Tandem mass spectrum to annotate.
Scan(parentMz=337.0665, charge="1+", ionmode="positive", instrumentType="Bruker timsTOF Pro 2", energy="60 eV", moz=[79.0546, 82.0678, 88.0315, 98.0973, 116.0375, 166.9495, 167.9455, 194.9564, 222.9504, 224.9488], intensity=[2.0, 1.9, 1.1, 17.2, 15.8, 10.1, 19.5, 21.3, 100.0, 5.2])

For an [M+H]+ ion, the uncharged species has mass 337.0665 - 1.0073 = 336.0592 Da.
Allowing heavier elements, C14H17BrN4O fits at +1.9 ppm (RDBE 8).
Here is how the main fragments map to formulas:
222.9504 C8H4BrN2O+, loss of C6H14N2
194.9564 C7H4BrN2+, loss of C7H14N2O
116.0375 C7H4N2+, loss of C7H14BrN2O
98.0973 C6H12N+, loss of C8H6BrN3O
Fragmentation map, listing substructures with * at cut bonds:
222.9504 *C(=O)c1n[nH]c2ccc(Br)cc12
194.9564 *c1n[nH]c2ccc(Br)cc12
116.0375 *c1ccc2[nH]nc(*)c2c1
98.0973 *C1CCNC(C)C1
Pretty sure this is CC1CC(NC(=O)c2n[nH]c3ccc(Br)cc23)CCN1 - formula checks out as C14H17BrN4O.
